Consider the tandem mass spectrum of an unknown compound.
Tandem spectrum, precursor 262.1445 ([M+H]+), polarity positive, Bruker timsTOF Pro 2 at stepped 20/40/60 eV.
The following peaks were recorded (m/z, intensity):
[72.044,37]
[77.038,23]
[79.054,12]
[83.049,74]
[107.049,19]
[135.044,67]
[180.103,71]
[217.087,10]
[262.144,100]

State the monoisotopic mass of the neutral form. 261.1365
Parent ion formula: C15H20NO3+
Interpreted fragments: 217.087 C13H13O3+, 180.103 C10H14NO2+, 135.044 C8H7O2+, 107.049 C7H7O+, 83.049 C5H7O+, 79.054 C6H7+, 77.038 C6H5+, 72.044 C3H6NO+
The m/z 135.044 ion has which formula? C8H7O2+
Which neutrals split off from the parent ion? C2H7N (dimethylamine or ethylamine) to 217.087
Indicative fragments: 77.038 = phenyl
Formula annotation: C15H19NO3
Rings/DBs: 7
Groups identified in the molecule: ester, amide, benzene ring
Substance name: 5-(dimethylcarbamoyl)-2-methylphenyl 2-methylcyclopropane-1-carboxylate
Proposed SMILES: c1c(C(=O)N(C)C)ccc(C)c1OC(=O)C1CC1C
